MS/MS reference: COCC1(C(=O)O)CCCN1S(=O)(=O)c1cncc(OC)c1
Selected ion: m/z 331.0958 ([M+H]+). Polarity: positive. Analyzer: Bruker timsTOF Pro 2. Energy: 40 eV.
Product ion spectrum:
Intense (>30%): 80.050 [C5H6N+]	82.066 [C5H8N+]	108.045 [C6H6NO+]	109.053 [C6H7NO+]	112.076 [C6H10NO+]	126.056 [C6H8NO2+]. Moderate (5-30%): 114.092 [C6H12NO+]	158.082 [C7H12NO3+].
CCS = 170.4
